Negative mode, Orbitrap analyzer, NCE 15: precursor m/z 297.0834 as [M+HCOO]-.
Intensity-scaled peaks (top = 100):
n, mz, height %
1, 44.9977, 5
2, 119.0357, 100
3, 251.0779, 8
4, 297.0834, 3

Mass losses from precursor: CH2O2 (formic acid from the adduct) to 251.0779. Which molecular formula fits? C10H12N4O4. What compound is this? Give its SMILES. OCC1OC(n2cnc3cncnc32)C(O)C1O. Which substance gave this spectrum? Nebularine. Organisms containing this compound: Phellinus igniarius, Streptomyces yokosukanensis, Streptomyces sparsogenes.
